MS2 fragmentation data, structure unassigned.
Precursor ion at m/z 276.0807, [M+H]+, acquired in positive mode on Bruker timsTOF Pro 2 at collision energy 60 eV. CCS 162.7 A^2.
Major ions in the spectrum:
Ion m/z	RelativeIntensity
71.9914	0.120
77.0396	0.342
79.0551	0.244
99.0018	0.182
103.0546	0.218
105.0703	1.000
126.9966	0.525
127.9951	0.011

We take [M+H]+, so the intact neutral weighs 276.0807 - 1.0073 = 275.0734 Da.
Formula: C13H13N3O2S, +2.1 ppm, RDBE 9 (one of 33 candidates at 10 ppm).
What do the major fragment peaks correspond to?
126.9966 C4H3N2OS+, loss of C9H11NO
105.0703 C8H9+, loss of C5H5N3O2S
103.0546 C8H7+, loss of C5H7N3O2S
99.0018 C3H3N2S+, loss of C10H11NO2
79.0551 C6H7+, loss of C7H7N3O2S
77.0396 C6H5+, loss of C7H9N3O2S; phenyl
Rough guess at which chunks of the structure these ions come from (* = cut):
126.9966 *c1nc(C(N)=O)cs1
105.0703 *Cc1ccccc1C
103.0546 *Cc1ccccc1C
99.0018 *Nc1nc(*)cs1
So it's Cc1ccccc1CC(=O)Nc1nc(C(N)=O)cs1, which fits C13H13N3O2S.
